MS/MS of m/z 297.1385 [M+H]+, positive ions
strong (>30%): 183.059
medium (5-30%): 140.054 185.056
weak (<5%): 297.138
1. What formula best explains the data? C13H20N4O2S
2. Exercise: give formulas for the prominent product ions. 183.059 C8H11N2OS+, 140.054 C7H10NS+
3. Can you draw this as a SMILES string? CCN1CN(C(=O)NCC(C)c2nc(C)cs2)CC1=O
4. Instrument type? Bruker timsTOF Pro 2
5. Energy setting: 20 eV
6. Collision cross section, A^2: 172.2
